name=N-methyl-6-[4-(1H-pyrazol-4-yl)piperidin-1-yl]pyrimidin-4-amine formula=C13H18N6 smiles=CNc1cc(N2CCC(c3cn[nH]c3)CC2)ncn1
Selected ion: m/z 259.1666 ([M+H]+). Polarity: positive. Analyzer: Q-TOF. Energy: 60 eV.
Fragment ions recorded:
79.0298: 12 C4H3N2+; 80.0509: 21 C5H6N+; 81.0456: 100 C4H5N2+; 91.0547: 6; 93.0456: 26 C5H5N2+; 95.0488: 11 C4H5N3+; 95.0612: 12 C5H7N2+; 107.0618: 22 C6H7N2+; 108.0562: 10 C5H6N3+; 109.0645: 30 C5H7N3+; 110.0719: 13 C5H8N3+; 119.0620: 7 C7H7N2+; 122.0719: 13 C6H8N3+; 123.0673: 11 C5H7N4+; 135.0676: 14 C6H7N4+; 136.0871: 10 C7H10N3+; 137.0835: 92 C6H9N4+; 149.0832: 15 C7H9N4+; 151.0979: 6 C7H11N4+; 163.0993: 13 C8H11N4+
